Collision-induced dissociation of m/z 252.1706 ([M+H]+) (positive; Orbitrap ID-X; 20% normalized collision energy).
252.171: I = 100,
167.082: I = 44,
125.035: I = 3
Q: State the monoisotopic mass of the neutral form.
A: 251.1634
Q: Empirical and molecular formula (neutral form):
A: C13H21N3O2
Q: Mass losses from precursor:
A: C5H11N (piperidine) to 167.082
Q: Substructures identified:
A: amide; tertiary amine; piperidine
Q: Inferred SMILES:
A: CC(CNC(=O)c1cocn1)CN1CCCCC1
